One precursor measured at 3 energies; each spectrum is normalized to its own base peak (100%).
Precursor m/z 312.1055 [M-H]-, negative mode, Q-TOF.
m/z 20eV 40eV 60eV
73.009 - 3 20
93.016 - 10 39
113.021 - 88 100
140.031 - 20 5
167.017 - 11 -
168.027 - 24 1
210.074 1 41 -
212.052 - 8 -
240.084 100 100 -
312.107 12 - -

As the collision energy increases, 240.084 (C12H12F2NO2-) gives way to 113.021 (C6H3F2-) as the dominant ion.
FRAGMENTS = 240.084 C12H12F2NO2-, 210.074 C11H10F2NO-, 168.027 C8H4F2NO-, 140.031 C7H4F2N-, 113.021 C6H3F2-
FORMULA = C15H17F2NO4
SMILES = C1CCOC1C(=O)N(CCC(=O)O)Cc1ccc(F)c(F)c1
NAME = 3-{N-[(3,4-difluorophenyl)methyl]-1-(oxolan-2-yl)formamido}propanoic acid
